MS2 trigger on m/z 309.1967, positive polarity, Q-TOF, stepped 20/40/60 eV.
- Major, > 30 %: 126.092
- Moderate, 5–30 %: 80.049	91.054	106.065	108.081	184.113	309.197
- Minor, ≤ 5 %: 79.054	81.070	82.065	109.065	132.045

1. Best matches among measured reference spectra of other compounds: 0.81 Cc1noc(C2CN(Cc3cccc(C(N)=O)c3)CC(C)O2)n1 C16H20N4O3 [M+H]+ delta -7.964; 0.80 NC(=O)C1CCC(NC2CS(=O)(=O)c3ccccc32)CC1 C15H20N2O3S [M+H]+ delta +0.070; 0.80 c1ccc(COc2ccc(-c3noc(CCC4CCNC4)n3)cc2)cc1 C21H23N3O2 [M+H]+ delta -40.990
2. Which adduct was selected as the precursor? [M+H]+
3. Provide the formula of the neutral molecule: C20H24N2O
4. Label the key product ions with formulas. 126.092 C7H12NO+; 108.081 C7H10N+; 91.054 C7H7+
5. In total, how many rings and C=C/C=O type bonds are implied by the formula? 10
6. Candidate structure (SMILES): O=C(CCC1CCCN1)Nc1ccccc1Cc1ccccc1
7. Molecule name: N-(2-benzylphenyl)-3-(pyrrolidin-2-yl)propanamide
